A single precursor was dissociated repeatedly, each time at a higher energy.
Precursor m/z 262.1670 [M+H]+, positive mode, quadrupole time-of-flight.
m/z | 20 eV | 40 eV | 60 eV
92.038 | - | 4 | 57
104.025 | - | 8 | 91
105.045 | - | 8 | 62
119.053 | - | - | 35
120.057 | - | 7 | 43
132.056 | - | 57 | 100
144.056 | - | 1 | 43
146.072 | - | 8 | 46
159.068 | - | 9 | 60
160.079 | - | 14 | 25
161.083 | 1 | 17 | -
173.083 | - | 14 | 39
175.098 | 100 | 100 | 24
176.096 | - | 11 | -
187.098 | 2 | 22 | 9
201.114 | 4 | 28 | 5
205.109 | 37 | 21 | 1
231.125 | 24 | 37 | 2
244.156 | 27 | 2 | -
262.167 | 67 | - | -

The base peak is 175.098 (C9H11N4+) when the collision energy is low and 132.056 (C7H6N3+) when it is high.
- Fragmentation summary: 244.156 C13H18N5+; 231.125 C12H15N4O+; 205.109 C10H13N4O+; 201.114 C11H13N4+; 187.098 C10H11N4+; 175.098 C9H11N4+; 173.083 C9H9N4+; 161.083 C8H9N4+
- Best-fit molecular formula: C13H19N5O
- Tentative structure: CCc1nc(C#N)cc(N2CCN(C)CC2CO)n1
